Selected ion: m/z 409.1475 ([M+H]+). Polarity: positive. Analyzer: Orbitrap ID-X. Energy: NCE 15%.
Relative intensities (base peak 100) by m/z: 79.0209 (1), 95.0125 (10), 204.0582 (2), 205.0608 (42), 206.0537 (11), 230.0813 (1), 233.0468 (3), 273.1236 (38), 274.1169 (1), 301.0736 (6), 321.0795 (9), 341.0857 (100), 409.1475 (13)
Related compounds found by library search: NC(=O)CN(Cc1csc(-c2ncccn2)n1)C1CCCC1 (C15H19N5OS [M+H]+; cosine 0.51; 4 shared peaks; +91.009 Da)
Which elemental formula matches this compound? C19H19F3N4O3
Write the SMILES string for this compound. C1CCCC1N(CCn1ccc(C(F)(F)F)n1)C(=O)c1cc(-c2ccco2)on1
